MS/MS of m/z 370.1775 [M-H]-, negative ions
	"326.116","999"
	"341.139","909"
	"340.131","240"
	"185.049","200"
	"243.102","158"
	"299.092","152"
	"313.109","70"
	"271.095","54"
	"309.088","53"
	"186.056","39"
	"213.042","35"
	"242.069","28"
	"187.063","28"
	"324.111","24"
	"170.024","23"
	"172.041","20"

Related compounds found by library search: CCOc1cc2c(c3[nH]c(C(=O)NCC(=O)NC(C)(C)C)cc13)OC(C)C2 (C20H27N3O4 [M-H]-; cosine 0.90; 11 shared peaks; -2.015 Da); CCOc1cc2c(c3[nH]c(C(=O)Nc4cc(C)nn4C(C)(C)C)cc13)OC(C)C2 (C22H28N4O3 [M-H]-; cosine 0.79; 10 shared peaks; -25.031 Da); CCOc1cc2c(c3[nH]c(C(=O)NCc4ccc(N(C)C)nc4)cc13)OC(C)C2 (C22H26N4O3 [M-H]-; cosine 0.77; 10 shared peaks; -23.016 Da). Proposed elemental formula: C20H25N3O4. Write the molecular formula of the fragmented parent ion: C20H24N3O4-. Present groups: amide; benzene ring; indole; piperidine. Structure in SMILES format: C1CN(C(=O)c2cc3c(OCC)cc4c(c3[nH]2)OC(C)C4)CCC1C(N)=O. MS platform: Bruker timsTOF Pro 2. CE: 40 eV. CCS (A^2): 195.8.
